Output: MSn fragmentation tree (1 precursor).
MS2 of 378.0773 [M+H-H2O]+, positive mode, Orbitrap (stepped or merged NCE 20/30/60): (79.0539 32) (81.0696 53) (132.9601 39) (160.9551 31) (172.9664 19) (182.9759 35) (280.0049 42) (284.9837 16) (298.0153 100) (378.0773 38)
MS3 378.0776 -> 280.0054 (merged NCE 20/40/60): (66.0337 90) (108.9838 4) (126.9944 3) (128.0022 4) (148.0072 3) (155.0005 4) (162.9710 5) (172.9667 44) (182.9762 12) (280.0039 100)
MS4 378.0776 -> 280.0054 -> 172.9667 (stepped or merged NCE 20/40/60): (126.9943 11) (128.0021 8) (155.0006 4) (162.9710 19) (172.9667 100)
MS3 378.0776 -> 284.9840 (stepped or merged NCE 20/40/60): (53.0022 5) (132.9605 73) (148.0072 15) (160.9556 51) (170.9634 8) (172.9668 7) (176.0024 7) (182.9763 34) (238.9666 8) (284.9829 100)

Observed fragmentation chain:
C18H18Cl2N3O2+ -(C6H10O)-> C12H8Cl2N3O+
C18H18Cl2N3O2+ -(C4H13O2)-> C14H5Cl2N3+
Q: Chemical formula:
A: C18H19Cl2N3O3
Q: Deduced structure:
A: CN(CC1(O)CCCC1)C(=O)c1ccc(Oc2cccc(Cl)c2Cl)nn1
